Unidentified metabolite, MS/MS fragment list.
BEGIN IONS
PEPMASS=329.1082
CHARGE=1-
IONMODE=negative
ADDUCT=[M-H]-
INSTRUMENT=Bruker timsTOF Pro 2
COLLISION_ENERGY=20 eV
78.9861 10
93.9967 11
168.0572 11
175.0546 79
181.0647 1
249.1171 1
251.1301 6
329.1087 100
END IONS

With [M-H]- as the ion type, we get M = 329.1082 + 1.0073 = 330.1155.
10 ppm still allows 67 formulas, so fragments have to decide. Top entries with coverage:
C11H21F2N2O5P -0.4 ppm, 100%
C16H18N4O2S +1.3 ppm, 100%
C14H20FN2O4P +3.0 ppm, 100%
C14H23N2O3PS -3.7 ppm, 100%
C15H23ClN2O2S -4.2 ppm, 99%
Rather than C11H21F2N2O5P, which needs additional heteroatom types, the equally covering C16H18N4O2S is selected (+1.3 ppm, RDBE 10).
So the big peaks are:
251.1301 C15H15N4-, loss of CH2O2S
175.0546 C6H11N2O2S-, loss of C10H6N2
168.0572 C10H6N3-, loss of C6H11NO2S
93.9967 CH4NO2S-, loss of C15H13N3
78.9861 CH3O2S-, loss of C15H14N4
Product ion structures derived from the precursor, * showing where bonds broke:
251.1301 *NC1CCCN(c2c(C#N)cnc3ccccc23)C1
175.0546 *N1CCCC(NS(C)(=O)=O)C1
168.0572 *N(*)c1c(C#N)cnc2ccccc12
93.9967 *NS(C)(=O)=O
Spectrum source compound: CS(=O)(=O)NC1CCCN(c2c(C#N)cnc3ccccc23)C1, C16H18N4O2S.
